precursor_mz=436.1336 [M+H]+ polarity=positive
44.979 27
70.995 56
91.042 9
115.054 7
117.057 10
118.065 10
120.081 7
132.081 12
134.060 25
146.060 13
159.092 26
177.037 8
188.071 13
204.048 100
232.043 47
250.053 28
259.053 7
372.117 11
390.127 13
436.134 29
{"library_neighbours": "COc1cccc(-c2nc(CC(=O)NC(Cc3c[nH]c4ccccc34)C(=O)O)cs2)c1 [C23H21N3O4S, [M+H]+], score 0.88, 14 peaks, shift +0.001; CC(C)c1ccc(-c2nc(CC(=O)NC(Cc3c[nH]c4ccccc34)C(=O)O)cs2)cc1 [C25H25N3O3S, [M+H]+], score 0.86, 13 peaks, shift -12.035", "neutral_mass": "435.1253", "formula": "C23H21N3O4S", "fragments": "390.127 C22H20N3O2S+; 232.043 C12H10NO2S+; 204.048 C11H10NOS+; 188.071 C11H10NO2+; 159.092 C10H11N2+", "diagnostic_ions": "159.092 = tryptophan immonium", "smiles": "COc1ccc(-c2nc(CC(=O)NC(Cc3c[nH]c4ccccc34)C(=O)O)cs2)cc1", "instrument": "Orbitrap ID-X, MSn scans merged into one pseudo-MS2", "collision_energy": "stepped or merged NCE 20/30/40/60"}
